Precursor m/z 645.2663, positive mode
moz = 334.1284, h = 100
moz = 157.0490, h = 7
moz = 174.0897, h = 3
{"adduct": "[2M+Na]+", "formula": "C16H17N5O2", "groups": "alcohol, urea, benzene ring, pyridine", "smiles": "O=C(Nc1nc2ccccn2n1)NC(CO)Cc1ccccc1", "instrument": "Bruker timsTOF Pro 2", "collision_energy": "stepped 20/40/60 eV", "ccs": "253.8"}
